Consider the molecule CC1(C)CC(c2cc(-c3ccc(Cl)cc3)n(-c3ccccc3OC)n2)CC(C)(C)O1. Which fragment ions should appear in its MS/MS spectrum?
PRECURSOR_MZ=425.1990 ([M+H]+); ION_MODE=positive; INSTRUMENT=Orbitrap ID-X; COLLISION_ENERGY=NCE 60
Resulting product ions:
+++ (over 30%): m/z 94.065 95.073 193.089 244.053 [C14H11ClNO+] 257.060 335.096 [C20H16ClN2O+] 351.127 [C21H20ClN2O+]
++ (5 to 30%): m/z 91.054 [C7H7+] 107.073 125.015 [C7H6Cl+] 191.073 214.042 215.119 [C13H15N2O+] 218.074 228.058 [C14H11ClN+] 229.029 259.064 [C14H12ClN2O+] 311.095 [C18H16ClN2O+] 321.079 [C19H14ClN2O+] 336.101
